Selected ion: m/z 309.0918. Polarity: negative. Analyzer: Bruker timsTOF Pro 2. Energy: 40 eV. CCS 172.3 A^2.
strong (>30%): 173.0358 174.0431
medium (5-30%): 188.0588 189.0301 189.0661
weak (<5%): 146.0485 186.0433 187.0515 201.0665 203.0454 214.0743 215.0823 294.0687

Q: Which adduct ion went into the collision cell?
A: [M-H]-
Q: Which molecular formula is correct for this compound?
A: C14H18N2O4S
Q: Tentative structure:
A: c1(CS(=O)(=O)CCCC)nc2ccc(OC)cc2c(=O)[nH]1
